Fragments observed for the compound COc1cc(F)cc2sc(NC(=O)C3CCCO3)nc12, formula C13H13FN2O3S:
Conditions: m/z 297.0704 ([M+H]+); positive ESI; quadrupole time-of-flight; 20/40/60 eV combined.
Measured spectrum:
199.0341 | 1.00 <C8H8FN2OS+>
297.0713 | 0.57 <C13H14FN2O3S+>
184.0109 | 0.39 <C7H5FN2OS+>
129.0046 | 0.05
71.0498 | 0.03 <C4H7O+>
157.0001 | 0.03
225.0135 | 0.02 <C9H6FN2O2S+>
